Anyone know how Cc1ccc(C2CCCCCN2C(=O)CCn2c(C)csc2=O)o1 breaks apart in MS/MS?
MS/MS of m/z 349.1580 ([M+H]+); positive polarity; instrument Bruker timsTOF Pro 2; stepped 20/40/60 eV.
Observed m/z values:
S (over 30%) at m/z 170.0274.
M (5 to 30%) at m/z 95.0498 116.0169 128.0170 163.1120 349.1585.
W (up to 5%) at m/z 100.0222.
Collision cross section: 181.8
